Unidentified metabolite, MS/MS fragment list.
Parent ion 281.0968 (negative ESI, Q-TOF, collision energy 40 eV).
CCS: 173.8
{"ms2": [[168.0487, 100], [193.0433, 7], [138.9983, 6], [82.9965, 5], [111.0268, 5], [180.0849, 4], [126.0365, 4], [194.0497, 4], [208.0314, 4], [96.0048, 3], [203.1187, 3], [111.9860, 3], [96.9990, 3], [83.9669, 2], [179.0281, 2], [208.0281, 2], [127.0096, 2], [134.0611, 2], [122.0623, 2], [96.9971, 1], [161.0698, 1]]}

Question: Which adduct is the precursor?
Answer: [M-H]-
Question: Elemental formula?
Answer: C13H18N2O3S
Question: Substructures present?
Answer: carboxylic acid, amide, thiazole
Question: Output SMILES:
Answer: CC(C)c1nc(C(=O)N(CC(=O)O)CC2CC2)cs1
